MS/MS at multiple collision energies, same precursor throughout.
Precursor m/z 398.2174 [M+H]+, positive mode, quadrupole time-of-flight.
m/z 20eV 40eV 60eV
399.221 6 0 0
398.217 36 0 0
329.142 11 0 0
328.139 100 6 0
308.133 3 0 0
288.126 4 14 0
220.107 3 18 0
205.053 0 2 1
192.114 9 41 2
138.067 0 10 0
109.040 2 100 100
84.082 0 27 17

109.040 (C5H5N2O+) becomes the base peak at high energy, while 328.139 (C14H17F3N5O+) holds that role at low energy.
Major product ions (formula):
328.139 C14H17F3N5O+; 288.126 C14H15FN5O+; 220.107 C9H13F3N3+; 192.114 C10H14N3O+; 138.067 C6H8N3O+; 109.040 C5H5N2O+; 84.082 C5H10N+
What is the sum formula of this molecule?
C19H26F3N5O
Deduced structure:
CCC(CC)n1nc(C)cc1C(=O)N1CCCC(n2ccc(C(F)(F)F)n2)C1
